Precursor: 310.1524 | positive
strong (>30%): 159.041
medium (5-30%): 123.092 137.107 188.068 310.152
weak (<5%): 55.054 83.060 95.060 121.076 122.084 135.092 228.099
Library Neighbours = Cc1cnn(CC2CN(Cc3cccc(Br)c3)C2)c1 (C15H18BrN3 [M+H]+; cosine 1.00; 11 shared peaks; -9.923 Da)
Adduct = [M+H]+
Candidate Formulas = C16H18F3N3 (-0.5 ppm), C13H25ClFN3S (+3.1 ppm), C13H19F4N3O (-4.2 ppm); 10 CHNOPSFCl formulas within 5 ppm
Formula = C16H18F3N3
Precursor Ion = C16H19F3N3+
Smiles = Cc1cnn(CC2CN(Cc3ccc(C(F)(F)F)cc3)C2)c1
Name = 4-methyl-1-[(1-{[4-(trifluoromethyl)phenyl]methyl}azetidin-3-yl)methyl]-1H-pyrazole
Instrument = Orbitrap ID-X
Collision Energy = NCE 45
